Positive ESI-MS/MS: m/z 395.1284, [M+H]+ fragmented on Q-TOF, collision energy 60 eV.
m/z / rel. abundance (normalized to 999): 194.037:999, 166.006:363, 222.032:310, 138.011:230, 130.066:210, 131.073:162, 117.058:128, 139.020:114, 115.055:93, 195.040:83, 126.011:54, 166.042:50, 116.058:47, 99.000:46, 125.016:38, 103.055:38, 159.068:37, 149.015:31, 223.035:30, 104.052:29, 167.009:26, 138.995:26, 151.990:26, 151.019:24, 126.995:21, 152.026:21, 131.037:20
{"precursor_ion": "C21H20ClN4O2+", "fragments": "222.032 C11H9ClNO2+; 194.037 C10H9ClNO+; 166.006 C8H5ClNO+; 138.011 C7H5ClN+; 130.066 C9H8N+", "diagnostic_ions": "125.016 = chlorobenzyl", "formula": "C21H19ClN4O2", "smiles": "Cc1cc(NC(=O)c2cc(N3CCCC3=O)ccc2Cl)n(-c2ccccc2)n1"}
